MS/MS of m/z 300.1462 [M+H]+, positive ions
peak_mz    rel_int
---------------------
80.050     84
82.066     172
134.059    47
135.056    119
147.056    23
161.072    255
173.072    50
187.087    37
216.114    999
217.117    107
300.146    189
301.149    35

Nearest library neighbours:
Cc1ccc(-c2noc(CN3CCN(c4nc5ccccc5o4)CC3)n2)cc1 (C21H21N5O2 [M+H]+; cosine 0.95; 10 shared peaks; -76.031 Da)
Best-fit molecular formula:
C15H17N5O2
Putative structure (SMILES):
Cc1noc(CN2CCN(c3nc4ccccc4o3)CC2)n1
Compound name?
2-{4-[(3-methyl-1,2,4-oxadiazol-5-yl)methyl]piperazin-1-yl}-1,3-benzoxazole
Which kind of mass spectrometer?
Bruker timsTOF Pro 2
Energy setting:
20/40/60 eV combined
CCS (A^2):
174.0
